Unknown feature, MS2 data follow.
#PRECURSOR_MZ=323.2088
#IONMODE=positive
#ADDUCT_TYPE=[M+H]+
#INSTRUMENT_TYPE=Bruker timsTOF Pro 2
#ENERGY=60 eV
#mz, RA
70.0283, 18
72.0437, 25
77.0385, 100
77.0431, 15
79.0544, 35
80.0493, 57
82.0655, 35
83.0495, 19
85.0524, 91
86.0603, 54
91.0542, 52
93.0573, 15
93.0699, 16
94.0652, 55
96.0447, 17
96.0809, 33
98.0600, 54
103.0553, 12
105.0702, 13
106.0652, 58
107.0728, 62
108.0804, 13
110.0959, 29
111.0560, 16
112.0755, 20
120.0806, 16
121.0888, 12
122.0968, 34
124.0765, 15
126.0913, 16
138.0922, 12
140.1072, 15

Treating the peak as [M+H]+ leaves a neutral of 323.2088 - 1.0073 = 322.2015 Da.
17 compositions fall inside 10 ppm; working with C16H26N4O3 (+3.2 ppm; RDBE 6).
The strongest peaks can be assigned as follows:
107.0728 C7H9N+, loss of C9H18N3O3
106.0652 C7H8N+, loss of C9H19N3O3
94.0652 C6H8N+, loss of C10H19N3O3
80.0493 C5H6N+, loss of C11H21N3O3
77.0385 C6H5+, loss of C10H22N4O3
The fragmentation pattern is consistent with CC(C)C(O)Cc1cn(CC(=O)N2CCOCC2C2CC2)nn1, formula C16H26N4O3.
